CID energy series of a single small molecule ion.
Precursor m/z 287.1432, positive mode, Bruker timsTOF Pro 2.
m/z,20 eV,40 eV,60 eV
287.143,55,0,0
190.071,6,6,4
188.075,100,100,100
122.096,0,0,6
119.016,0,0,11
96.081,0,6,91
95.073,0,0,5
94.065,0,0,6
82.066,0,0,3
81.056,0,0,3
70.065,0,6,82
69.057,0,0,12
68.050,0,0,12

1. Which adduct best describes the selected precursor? [M+H]+
2. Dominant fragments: 188.075 C8H14NO2S+; 119.016 C4H7O2S+; 96.081 C6H10N+; 70.065 C4H8N+; 69.057 C4H7N+; 68.050 C4H6N+
3. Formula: C13H22N2O3S
4. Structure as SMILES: O=C(C1CCCN1C1CCS(=O)(=O)C1)N1CCCC1
